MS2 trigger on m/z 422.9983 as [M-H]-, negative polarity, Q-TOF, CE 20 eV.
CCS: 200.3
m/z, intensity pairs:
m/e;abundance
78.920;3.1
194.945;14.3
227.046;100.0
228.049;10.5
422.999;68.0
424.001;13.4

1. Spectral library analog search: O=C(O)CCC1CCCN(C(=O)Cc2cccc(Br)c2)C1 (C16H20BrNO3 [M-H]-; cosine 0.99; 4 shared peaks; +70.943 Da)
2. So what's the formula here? C20H13BrN2O4
3. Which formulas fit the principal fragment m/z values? 227.046 C12H7N2O3-, 194.945 C8H4BrO-, 78.920 Br-
4. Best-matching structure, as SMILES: c1ccc(C(=O)Nc2cccc(NC(=O)c3cc4cccc(Br)c4o3)c2)o1
